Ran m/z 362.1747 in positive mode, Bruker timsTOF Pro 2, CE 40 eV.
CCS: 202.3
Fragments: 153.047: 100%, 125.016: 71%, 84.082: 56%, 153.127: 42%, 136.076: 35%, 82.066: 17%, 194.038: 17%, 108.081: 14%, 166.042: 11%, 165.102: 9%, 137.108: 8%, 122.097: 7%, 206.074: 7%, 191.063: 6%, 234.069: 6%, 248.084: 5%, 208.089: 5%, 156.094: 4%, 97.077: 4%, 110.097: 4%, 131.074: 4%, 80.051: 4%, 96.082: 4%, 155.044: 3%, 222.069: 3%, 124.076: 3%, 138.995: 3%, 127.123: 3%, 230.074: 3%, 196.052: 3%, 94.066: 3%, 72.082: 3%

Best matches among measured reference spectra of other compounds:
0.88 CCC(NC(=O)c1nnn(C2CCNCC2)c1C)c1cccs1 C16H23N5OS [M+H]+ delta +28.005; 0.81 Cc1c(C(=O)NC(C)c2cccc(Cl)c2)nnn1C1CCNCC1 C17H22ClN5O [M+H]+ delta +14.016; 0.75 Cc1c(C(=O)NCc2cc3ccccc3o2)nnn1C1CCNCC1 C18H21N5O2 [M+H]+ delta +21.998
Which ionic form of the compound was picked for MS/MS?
[M+H]+
Formula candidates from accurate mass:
C18H24ClN5O (+1.3 ppm), C17H24N5O2P (+1.8 ppm), C13H26F3N3O3S (+7.5 ppm); 61 CHNOPSFCl formulas within 10 ppm
Which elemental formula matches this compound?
C18H24ClN5O
Precursor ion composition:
C18H25ClN5O+
Which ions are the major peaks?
194.038 C10H9ClNO+, 166.042 C9H9ClN+, 153.047 C9H10Cl+, 131.074 C9H9N+, 125.016 C7H6Cl+, 84.082 C5H10N+, 82.066 C5H8N+
Do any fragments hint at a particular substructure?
125.016 = chlorobenzyl; 84.082 = tetrahydropyridinium (piperidine type)
Which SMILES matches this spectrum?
Cc1c(C(=O)NC(C)(C)c2cccc(Cl)c2)nnn1C1CCNCC1
